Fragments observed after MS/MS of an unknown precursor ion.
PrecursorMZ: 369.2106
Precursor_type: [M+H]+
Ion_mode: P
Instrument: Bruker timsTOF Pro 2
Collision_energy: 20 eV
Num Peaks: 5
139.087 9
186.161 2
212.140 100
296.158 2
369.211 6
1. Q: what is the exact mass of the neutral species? 368.2024
2. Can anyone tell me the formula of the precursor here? C18H27F2N4O2+
3. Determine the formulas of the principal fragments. 212.140 C10H18N3O2+
4. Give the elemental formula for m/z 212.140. C10H18N3O2+
5. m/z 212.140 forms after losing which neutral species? C8H9F2N
6. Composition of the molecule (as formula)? C18H26F2N4O2
7. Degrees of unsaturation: 7
8. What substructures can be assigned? amide; tertiary amine; urea; benzene ring; piperidine; aryl fluoride
9. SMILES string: CC(NC(=O)NC1CCN(CC(=O)N(C)C)CC1)c1ccc(F)c(F)c1
10. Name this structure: 2-[4-({[1-(3,4-difluorophenyl)ethyl]carbamoyl}amino)piperidin-1-yl]-N,N-dimethylacetamide
